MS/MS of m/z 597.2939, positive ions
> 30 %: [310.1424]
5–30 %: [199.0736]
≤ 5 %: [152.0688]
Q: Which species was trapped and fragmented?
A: [2M+Na]+
Q: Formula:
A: C17H21NO3
Q: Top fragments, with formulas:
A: 310.1424 C17H21NNaO3+; 199.0736 C11H12NaO2+
Q: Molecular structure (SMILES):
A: O=C(O)C1CCCCN1C(=O)CC1CCc2ccccc21
Q: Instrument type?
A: Bruker timsTOF Pro 2
Q: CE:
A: 20/40/60 eV combined
Q: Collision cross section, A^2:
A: 224.1
